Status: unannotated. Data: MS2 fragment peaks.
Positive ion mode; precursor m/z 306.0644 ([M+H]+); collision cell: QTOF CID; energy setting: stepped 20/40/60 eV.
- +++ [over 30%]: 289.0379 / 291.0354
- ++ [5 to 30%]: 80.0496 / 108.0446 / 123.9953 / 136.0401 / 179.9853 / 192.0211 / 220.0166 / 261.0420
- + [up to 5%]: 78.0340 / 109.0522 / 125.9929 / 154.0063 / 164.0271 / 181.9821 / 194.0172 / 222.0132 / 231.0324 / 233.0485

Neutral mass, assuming [M+H]+: 306.0644 - 1.0073 = 305.0571 Da.
Taking C14H12ClN3O3 from the 62 candidates at 10 ppm (+1.3 ppm error, RDBE 10).
Assign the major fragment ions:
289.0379 C14H10ClN2O3+, loss of ammonia (H3N)
179.9853 C8H3ClNO2+, loss of C6H10N2O
136.0401 C7H6NO2+, loss of C7H7ClN2O
108.0446 C6H6NO+, loss of C8H7ClN2O2
80.0496 C5H6N+, loss of C9H7ClN2O3
Proposed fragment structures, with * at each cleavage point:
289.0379 *C(=O)c1ccc(Cl)cc1NC(=O)c1ccn(C)c(=O)c1
179.9853 *C(=O)Nc1cc(Cl)ccc1C(*)=O
136.0401 *C(=O)c1ccn(C)c(=O)c1
108.0446 *c1ccn(C)c(=O)c1
Compound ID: N-(2-carbamoyl-5-chlorophenyl)-1-methyl-2-oxo-1,2-dihydropyridine-4-carboxamide; molecular formula C14H12ClN3O3; SMILES Cn1ccc(C(=O)Nc2cc(Cl)ccc2C(N)=O)cc1=O
